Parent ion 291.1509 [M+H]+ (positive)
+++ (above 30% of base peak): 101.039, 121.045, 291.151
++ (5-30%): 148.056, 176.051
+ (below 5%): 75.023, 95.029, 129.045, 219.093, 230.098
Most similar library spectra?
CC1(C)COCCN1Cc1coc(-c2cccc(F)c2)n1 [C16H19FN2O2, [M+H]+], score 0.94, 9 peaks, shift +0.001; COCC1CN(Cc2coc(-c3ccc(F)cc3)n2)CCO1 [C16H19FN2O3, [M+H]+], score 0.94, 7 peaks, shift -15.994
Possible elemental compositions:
C9H19FN8S (-0.4 ppm), C8H21ClF2N6O (+1.0 ppm), C16H19FN2O2 (+2.0 ppm), C11H22N4O3S (+8.1 ppm), C13H23FN2O2S (-9.7 ppm); 19 CHNOPSFCl formulas within 10 ppm
What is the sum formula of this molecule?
C16H19FN2O2
Major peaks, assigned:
219.093 C12H12FN2O+, 176.051 C10H7FNO+, 148.056 C9H7FN+, 75.023 C6H3+
Structure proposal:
CC1(C)COCCN1Cc1coc(-c2ccc(F)cc2)n1
Instrument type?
Bruker timsTOF Pro 2
CE:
20/40/60 eV combined
Collision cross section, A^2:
167.6
